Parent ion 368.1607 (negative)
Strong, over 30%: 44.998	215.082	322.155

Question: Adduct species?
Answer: [M+HCOO]-
Question: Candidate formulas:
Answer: C11H25N5O4S (-0.7 ppm), C19H21N3O2 (-2.7 ppm), C11H23ClFN7O (-3.6 ppm); 15 CHNOPSFCl formulas within 5 ppm
Question: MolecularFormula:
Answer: C19H21N3O2
Question: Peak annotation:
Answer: 322.155 C19H20N3O2-, 215.082 C12H11N2O2-
Question: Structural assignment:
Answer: Cc1ccccc1NC(=O)NCC(O)c1ccc2c(ccn2C)c1
Question: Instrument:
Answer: Orbitrap ID-X
Question: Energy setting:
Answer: 15% (normalized)
